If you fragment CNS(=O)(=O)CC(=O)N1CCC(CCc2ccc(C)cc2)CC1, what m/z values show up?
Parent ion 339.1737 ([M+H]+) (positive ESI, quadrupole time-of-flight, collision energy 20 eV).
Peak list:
# Intense, > 30 %
308.132
# Moderate, 5–30 %
202.160 230.155 310.130 339.174 244.170
# Faint, ≤ 5 %
216.175
Ion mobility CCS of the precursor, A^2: 186.7
